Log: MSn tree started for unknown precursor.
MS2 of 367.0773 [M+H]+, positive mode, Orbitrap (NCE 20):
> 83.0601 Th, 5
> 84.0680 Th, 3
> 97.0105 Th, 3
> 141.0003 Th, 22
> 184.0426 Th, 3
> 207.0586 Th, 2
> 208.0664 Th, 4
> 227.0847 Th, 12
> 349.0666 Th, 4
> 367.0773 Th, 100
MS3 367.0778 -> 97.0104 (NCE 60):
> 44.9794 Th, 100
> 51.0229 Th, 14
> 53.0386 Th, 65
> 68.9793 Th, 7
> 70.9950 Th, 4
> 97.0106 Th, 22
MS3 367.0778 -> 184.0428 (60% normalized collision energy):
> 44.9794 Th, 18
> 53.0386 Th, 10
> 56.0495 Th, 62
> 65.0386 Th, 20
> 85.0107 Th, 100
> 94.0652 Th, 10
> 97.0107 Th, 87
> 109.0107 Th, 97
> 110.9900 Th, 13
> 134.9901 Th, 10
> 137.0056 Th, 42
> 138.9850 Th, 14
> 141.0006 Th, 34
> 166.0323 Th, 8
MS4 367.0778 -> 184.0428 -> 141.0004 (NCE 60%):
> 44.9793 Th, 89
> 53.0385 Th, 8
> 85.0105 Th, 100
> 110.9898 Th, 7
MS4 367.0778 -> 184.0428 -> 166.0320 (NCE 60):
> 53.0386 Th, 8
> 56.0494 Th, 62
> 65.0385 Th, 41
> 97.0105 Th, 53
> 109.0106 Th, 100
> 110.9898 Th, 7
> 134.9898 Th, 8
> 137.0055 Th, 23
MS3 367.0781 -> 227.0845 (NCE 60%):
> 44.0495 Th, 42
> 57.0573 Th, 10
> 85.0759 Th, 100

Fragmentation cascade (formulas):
C16H19N2O4S2+ -(C11H14N2O4S)-> C5H5S+
C16H19N2O4S2+ -(C8H9NO2S)-> C8H10NO2S+ -(C2H5N)-> C6H5O2S+
C16H19N2O4S2+ -(C8H9NO2S)-> C8H10NO2S+ -(H2O)-> C8H8NOS+
C16H19N2O4S2+ -(C6H4O2S)-> C10H15N2O2S+
{"formula": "C16H18N2O4S2", "smiles": "O=C(O)c1sccc1CN1CCN(S(=O)(=O)c2ccccc2)CC1", "name": "3-{[4-(benzenesulfonyl)piperazin-1-yl]methyl}thiophene-2-carboxylic acid"}
